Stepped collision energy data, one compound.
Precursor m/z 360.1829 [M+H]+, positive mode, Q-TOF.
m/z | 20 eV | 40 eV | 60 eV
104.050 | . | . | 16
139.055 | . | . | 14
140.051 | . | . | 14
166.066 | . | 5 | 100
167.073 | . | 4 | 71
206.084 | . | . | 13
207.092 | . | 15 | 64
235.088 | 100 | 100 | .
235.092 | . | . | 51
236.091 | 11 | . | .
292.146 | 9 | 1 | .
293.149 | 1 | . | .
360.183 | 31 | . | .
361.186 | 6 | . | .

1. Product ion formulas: 235.088 C15H11N2O+, 207.092 C14H11N2+, 206.084 C14H10N2+
2. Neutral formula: C21H21N5O
3. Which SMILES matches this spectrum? Cc1nc2cc(C(=O)NCCCn3cccn3)ccc2n1-c1ccccc1
